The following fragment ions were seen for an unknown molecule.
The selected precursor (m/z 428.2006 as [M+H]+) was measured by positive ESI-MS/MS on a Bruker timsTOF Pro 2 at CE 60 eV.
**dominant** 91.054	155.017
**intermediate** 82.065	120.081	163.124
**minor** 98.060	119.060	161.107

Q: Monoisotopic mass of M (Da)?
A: 427.1930
Q: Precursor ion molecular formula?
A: C23H30N3O3S+
Q: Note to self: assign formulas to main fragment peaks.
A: 155.017 C7H7O2S+, 120.081 C8H10N+, 91.054 C7H7+
Q: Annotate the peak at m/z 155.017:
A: C7H7O2S+
Q: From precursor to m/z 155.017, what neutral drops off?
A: C16H23N3O
Q: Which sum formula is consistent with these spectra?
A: C23H29N3O3S
Q: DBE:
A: 11
Q: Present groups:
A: amide, aniline nitrogen, sulfonamide, benzene ring, piperidine, piperazine
Q: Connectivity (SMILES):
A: Cc1ccc(S(=O)(=O)N2CCC(C(=O)N3CCN(c4ccccc4)CC3)CC2)cc1
